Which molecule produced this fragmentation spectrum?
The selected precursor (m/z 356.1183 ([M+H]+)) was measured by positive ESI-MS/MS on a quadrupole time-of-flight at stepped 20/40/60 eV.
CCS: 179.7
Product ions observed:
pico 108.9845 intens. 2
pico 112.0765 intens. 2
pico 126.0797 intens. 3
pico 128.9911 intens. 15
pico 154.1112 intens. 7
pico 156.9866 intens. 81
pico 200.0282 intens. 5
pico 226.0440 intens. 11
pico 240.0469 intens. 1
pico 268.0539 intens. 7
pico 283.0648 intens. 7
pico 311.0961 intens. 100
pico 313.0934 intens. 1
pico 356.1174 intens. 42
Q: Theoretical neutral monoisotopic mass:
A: 355.1099
Q: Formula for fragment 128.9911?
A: C6H3ClF+
Q: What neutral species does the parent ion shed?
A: CH3NO (formamide (or NH3 + CO)) to 311.0961
Q: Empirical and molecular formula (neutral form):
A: C16H19ClFN3O3
Q: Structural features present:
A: amide; tertiary amine; benzene ring; piperazine; aryl fluoride; aryl chloride
Q: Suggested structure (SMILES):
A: NC(=O)C1(N2CCN(C(=O)c3cccc(F)c3Cl)CC2)CCOC1
